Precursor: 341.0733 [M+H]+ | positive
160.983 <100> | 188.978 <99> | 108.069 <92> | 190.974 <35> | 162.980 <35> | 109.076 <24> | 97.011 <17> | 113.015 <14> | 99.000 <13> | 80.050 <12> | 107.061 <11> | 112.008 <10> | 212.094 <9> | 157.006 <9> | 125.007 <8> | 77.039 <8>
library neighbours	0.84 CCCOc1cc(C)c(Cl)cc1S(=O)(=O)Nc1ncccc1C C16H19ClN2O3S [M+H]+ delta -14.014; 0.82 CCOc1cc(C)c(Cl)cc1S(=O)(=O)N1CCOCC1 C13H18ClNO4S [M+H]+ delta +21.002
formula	C15H17ClN2O3S
smiles	CCOc1cc(C)c(Cl)cc1S(=O)(=O)Nc1ncccc1C
name	5-chloro-2-ethoxy-4-methyl-N-(3-methylpyridin-2-yl)benzene-1-sulfonamide
instrument	Bruker timsTOF Pro 2
collision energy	40 eV
ccs	174.6
